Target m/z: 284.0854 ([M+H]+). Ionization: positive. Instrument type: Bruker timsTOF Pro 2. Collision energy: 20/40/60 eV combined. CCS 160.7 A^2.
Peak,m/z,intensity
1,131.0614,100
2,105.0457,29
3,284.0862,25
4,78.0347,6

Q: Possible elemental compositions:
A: C15H13N3OS (+0.7 ppm), C7H14F5N3OS (+1.2 ppm), C14H15ClFNO2 (+2.1 ppm), C8H15F5NO2P (+7.3 ppm), C10H19FNO3PS (-9.2 ppm); 34 CHNOPSFCl formulas within 10 ppm
Q: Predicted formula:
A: C15H13N3OS
Q: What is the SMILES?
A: NC(=O)c1ccc(SCc2cn3ccccc3n2)cc1
Q: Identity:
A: 4-[({imidazo[1,2-a]pyridin-2-yl}methyl)sulfanyl]benzamide
